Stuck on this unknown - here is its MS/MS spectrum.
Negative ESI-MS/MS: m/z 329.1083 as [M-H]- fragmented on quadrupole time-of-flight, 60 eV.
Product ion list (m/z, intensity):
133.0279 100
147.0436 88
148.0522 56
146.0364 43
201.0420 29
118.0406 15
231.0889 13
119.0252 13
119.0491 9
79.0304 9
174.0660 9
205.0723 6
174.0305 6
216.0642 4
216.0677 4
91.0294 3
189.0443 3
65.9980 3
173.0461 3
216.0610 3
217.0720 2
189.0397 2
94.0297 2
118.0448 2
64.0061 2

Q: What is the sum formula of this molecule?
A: C16H18N4O2S
Q: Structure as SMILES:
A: CC(Cc1cccs1)N(C)C(=O)c1cnc2c(cnn2C)c1O
